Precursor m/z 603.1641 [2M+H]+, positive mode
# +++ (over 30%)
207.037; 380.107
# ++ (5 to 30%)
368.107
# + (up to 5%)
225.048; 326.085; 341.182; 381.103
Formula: C14H9F2N5O
Groups: amide, benzene ring, pyrazole, aryl fluoride
Name: 1-(2,6-difluorophenyl)-N-(pyrazin-2-yl)-1H-pyrazole-3-carboxamide
Smiles: O=C(Nc1cnccn1)c1ccn(-c2c(F)cccc2F)n1
Instrument: Bruker timsTOF Pro 2
Collision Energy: 40 eV
Ccs: 247.6
